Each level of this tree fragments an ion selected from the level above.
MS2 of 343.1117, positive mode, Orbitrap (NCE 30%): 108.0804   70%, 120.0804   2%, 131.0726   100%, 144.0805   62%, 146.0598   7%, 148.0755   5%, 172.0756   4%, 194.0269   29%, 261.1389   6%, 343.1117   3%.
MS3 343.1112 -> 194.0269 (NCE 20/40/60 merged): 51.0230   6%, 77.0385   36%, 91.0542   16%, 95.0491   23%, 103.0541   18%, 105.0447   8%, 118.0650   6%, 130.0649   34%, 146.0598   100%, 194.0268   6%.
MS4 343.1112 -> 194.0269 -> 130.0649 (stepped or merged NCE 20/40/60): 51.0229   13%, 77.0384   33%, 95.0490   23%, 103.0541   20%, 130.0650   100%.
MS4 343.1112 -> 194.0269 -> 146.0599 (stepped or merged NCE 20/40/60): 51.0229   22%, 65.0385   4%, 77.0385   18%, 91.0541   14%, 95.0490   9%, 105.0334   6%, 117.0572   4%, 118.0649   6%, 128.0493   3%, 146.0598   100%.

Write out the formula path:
C18H19N2O3S+ -(C9H11NO)-> C9H8NO2S+ -(O2S)-> C9H8N+
C18H19N2O3S+ -(C9H11NO)-> C9H8NO2S+ -(OS)-> C9H8NO+
Adduct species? [M+H]+. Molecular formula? C18H18N2O3S. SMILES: c1cc(NC(=O)CS(=O)(=O)c2cn(C)c3ccccc23)ccc1C.
